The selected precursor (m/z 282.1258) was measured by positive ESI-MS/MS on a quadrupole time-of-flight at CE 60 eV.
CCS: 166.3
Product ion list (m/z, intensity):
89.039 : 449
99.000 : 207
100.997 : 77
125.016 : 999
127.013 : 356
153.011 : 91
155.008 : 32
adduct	[M+H]+
neutral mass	281.1183
precursor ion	C15H21ClNO2+
fragments	153.011 C8H6ClO+, 125.016 C7H6Cl+, 89.039 C7H5+
diagnostic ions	125.016 = chlorobenzyl
formula	C15H20ClNO2
rdbe	6
groups	amide; alcohol; benzene ring; pyrrolidine; aryl chloride
smiles	Cc1cc(Cl)cc(C(=O)N2CCCC2C(C)(C)O)c1
name	2-[1-(3-chloro-5-methylbenzoyl)pyrrolidin-2-yl]propan-2-ol
